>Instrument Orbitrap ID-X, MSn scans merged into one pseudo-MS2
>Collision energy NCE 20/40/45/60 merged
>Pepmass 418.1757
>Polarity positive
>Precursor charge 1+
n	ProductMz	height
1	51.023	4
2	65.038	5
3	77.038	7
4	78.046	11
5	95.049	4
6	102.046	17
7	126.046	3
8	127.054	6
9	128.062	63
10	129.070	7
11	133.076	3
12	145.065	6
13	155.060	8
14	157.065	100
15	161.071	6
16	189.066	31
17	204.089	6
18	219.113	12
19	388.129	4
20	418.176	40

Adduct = [M+H]+
Formula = C24H23N3O4
Groups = amide, methoxy, benzene ring, furan, pyrazole
Smiles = c1(-c2ccoc2)ccc(CNC(=O)c2cc(-c3cc(OC)ccc3OC)nn2C)cc1
